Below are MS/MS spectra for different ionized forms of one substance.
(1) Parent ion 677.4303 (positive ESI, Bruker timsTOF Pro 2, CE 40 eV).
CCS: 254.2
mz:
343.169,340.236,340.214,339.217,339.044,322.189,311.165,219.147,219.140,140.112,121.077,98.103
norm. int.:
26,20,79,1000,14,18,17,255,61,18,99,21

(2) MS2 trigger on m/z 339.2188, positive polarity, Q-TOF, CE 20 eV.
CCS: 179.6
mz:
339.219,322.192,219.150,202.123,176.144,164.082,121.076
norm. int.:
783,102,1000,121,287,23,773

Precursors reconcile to 338.2115 from 677.4303 as [2M+H]+; 338.2115 from 339.2188 as [M+H]+.
Formula: C20H26N4O
Fragments: from the [2M+H]+ precursor, 339.217 C20H27N4O+; 121.077 C7H9N2+
Smiles: CC1(c2ccccc2)CCCN(C(=O)NC2CCCc3cn[nH]c32)C1
Name: 3-methyl-3-phenyl-N-(4,5,6,7-tetrahydro-1H-indazol-7-yl)piperidine-1-carboxamide
